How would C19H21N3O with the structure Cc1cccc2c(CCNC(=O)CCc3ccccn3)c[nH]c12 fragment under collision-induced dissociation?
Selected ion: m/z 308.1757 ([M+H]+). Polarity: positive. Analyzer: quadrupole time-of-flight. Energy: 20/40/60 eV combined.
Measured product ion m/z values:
<peak mz="78.034" i="8"/>
<peak mz="106.065" i="51"/>
<peak mz="134.061" i="100"/>
<peak mz="143.073" i="5"/>
<peak mz="158.097" i="5"/>
<peak mz="308.176" i="3"/>
Ion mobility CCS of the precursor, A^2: 170.9
